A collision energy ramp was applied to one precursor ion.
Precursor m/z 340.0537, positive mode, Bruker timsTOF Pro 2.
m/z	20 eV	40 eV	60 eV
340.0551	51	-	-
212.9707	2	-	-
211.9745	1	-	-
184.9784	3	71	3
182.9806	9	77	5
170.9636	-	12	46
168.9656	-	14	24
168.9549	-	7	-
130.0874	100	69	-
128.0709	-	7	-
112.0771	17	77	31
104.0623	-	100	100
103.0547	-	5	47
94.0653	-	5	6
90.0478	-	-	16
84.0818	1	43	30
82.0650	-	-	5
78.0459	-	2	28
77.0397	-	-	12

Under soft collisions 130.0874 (C6H12NO2+) leads; under hard collisions 104.0623 (C8H8+) leads.
ADDUCT: [M+H]+
FORMULA: C15H18BrNO3
SMILES: O=C(O)C1CCN(C(=O)CCc2ccccc2Br)CC1
